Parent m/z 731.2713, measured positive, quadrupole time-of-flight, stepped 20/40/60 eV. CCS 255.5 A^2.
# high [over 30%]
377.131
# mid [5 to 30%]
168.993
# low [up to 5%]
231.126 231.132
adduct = [2M+Na]+
neutral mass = 354.1413
formula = C17H23FN2O3S
